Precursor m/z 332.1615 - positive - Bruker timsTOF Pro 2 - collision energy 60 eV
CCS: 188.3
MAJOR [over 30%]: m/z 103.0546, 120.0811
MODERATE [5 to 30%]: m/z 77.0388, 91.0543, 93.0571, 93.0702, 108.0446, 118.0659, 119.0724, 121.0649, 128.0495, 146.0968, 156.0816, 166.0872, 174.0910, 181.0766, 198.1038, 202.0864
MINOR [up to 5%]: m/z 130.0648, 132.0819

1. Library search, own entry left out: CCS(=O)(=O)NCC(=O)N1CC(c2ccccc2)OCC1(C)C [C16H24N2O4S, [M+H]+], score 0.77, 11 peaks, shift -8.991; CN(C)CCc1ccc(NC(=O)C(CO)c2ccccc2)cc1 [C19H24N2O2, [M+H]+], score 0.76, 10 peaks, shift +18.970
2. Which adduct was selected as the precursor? [M+H]+
3. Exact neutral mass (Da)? 331.1532
4. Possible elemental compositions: C17H21N3O4 (+3.1 ppm), C14H25ClF3NO2 (+4.9 ppm), C12H27F2N3OS2 (-6.5 ppm); 44 CHNOPSFCl formulas within 10 ppm
5. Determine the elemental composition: C17H21N3O4
6. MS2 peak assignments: 202.0864 C12H12NO2+; 166.0872 C9H12NO2+; 120.0811 C8H10N+; 108.0446 C6H6NO+; 103.0546 C8H7+; 93.0702 C7H9+; 91.0543 C7H7+; 77.0388 C6H5+
7. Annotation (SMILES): C(C)(C(=O)O)c1ccc(NC(=O)CCc2nc(C(C)C)no2)cc1
